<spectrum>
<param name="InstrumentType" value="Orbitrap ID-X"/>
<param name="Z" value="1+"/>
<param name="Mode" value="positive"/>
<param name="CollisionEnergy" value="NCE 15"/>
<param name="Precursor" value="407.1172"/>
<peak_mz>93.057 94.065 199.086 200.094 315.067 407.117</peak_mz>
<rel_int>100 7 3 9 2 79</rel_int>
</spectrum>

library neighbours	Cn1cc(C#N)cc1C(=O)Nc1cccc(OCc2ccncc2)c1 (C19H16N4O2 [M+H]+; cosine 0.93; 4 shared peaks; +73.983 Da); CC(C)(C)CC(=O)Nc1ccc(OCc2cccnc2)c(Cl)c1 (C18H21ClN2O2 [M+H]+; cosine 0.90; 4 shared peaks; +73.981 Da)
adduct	[M+H]+
neutral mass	406.1100
candidate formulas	C21H18N4O3S (-0.1 ppm), C20H20ClFN2O4 (+0.9 ppm), C17H24Cl2F4O2 (+2.4 ppm), C17H17F2N6O2P (-4.8 ppm); 96 CHNOPSFCl formulas within 5 ppm
formula	C21H18N4O3S
precursor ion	C21H19N4O3S+
fragments	94.065 C6H8N+; 93.057 C6H7N+
smiles	O=S(=O)(Nc1ccc(OCc2ccncc2)cc1)c1cnn(-c2ccccc2)c1
